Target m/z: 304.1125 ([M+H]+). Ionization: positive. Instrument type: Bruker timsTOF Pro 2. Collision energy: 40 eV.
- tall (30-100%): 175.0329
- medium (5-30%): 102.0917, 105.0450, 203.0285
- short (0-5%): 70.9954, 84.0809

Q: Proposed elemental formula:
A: C15H17N3O2S
Q: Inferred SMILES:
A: C1C(C)OCCN1C(=O)Cc1csc(-c2ccccn2)n1
